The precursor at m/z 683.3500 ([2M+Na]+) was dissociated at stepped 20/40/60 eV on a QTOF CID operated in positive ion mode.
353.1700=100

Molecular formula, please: C16H22N6O2
